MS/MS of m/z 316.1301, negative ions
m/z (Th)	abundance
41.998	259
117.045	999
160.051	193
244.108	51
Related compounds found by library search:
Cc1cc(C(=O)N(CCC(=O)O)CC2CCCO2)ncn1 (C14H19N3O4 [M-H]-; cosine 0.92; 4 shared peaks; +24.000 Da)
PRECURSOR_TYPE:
[M-H]-
Give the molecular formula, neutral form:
C16H19N3O4
Key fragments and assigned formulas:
244.108 C13H14N3O2-, 160.051 C8H6N3O-, 117.045 C7H5N2-, 41.998 CNO-
Key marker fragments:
41.998 = cyanate
Name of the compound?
3-[1-(1H-indazol-5-yl)-N-[(oxolan-2-yl)methyl]formamido]propanoic acid
Suggested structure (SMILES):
O=C(O)CCN(CC1CCCO1)C(=O)c1ccc2[nH]ncc2c1
Instrument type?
Orbitrap ID-X
Energy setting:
NCE 60
